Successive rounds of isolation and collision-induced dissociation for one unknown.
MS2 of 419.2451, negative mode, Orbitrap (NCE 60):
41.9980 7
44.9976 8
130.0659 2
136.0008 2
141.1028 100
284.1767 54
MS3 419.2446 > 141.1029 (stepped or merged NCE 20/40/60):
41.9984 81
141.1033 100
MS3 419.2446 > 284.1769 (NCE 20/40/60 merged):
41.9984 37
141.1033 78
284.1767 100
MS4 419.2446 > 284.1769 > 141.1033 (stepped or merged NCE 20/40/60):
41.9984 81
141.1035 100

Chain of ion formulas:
C25H31N4O2- -(C18H18N2O)-> C7H13N2O-
C25H31N4O2- -(C8H9NO)-> C17H22N3O- -(C10H9N)-> C7H13N2O-
Adduct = [M-H]-
Formula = C25H32N4O2
Smiles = Cc1[nH]c(C(=O)N2CCC(CC(=O)NCCc3c[nH]c4ccccc34)CC2)c(C)c1C
